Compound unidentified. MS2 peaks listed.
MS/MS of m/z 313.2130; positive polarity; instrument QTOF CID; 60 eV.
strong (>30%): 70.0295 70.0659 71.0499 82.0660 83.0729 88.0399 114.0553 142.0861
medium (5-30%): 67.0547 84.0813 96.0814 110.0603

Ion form [M+H]+; neutral M computed as 313.2130 - 1.0073 = 312.2057.
How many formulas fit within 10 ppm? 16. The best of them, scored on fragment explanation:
C17H24N6 -1.7 ppm, 19%
C16H28N2O4 +2.6 ppm, 44%
C14H25FN6O -5.3 ppm, 22%
C16H29ClN4 -7.5 ppm, 19%
Fragment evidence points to C16H28N2O4; deviation +2.6 ppm, 4 rings plus double bonds.
With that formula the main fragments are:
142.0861 C7H12NO2+, loss of C9H17NO2
114.0553 C5H8NO2+, loss of C11H21NO2
96.0814 C6H10N+, loss of C10H19NO4
88.0399 C3H6NO2+, loss of C13H23NO2
83.0729 C5H9N+, loss of C11H20NO4
82.0660 C5H8N+, loss of C11H21NO4
71.0499 C4H7O+, loss of C12H22N2O3
70.0659 C4H8N+, loss of C12H21NO4
70.0295 C3H4NO+, loss of C13H25NO3
Fragment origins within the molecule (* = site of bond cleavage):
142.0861 *C(=O)N1CCC(OC)CC1
83.0729 *C1CCN(*)CC1
82.0660 *C1CCN(*)CC1
71.0499 *OCC1CC1
Structure: COC1CCN(C(=O)N2CCOC(COCC3CC3)C2)CC1 (C16H28N2O4).
